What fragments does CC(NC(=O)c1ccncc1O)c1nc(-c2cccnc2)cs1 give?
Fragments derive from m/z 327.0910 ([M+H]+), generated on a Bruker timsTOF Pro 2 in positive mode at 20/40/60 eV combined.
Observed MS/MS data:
(189.049, 100) <C10H9N2S+>
(327.091, 28) <C16H15N4O2S+>
(136.022, 23)
(206.076, 21) <C10H12N3S+>
(163.033, 18) <C8H7N2S+>
(122.025, 16) <C6H4NO2+>
(139.051, 7) <C6H7N2O2+>
(109.011, 3)
(78.035, 3) <C5H4N+>
(162.038, 3)
(94.029, 3) <C5H4NO+>
(92.050, 2)
CCS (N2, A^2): 178.1
